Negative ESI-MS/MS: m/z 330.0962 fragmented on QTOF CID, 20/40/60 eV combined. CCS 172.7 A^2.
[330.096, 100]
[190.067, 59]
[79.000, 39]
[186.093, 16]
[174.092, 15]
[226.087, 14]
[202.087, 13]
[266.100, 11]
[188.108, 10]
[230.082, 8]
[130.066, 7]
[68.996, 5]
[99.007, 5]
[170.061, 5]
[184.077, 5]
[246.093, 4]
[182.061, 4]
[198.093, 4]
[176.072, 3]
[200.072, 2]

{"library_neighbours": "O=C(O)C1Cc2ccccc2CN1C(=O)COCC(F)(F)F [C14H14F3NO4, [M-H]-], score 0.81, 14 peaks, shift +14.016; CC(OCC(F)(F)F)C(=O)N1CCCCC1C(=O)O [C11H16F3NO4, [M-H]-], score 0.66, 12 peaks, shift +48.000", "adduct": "[M-H]-", "neutral_mass": "331.1031", "formula": "C15H16F3NO4", "smiles": "CC(OCC(F)(F)F)C(=O)N1Cc2ccccc2CC1C(=O)O"}
